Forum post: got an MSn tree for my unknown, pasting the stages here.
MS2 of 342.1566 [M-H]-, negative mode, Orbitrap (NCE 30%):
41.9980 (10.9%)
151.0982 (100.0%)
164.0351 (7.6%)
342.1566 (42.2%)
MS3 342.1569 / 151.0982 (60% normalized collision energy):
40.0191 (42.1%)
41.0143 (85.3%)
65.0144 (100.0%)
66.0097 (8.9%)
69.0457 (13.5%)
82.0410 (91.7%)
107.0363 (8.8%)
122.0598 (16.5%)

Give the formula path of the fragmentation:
C17H20N5O3-, minus C10H9NO3 gives C7H11N4-
Formula: C17H21N5O3
Smiles: CCNc1cc(NCCNC(=O)c2ccc3c(c2)OCO3)nc(C)n1
